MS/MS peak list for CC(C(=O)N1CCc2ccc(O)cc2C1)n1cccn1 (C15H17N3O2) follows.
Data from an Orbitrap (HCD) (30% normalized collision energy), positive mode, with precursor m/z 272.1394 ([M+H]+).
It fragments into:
Minor [0-5%]: 204.1018 [C12H14NO2+]. Moderate [5-30%]: 150.0913 [C9H12NO+]	176.1070 [C11H14NO+]	272.1394 [C15H18N3O2+]. Major [30-100%]: 95.0603 [C5H7N2+]	148.0756 [C9H10NO+].
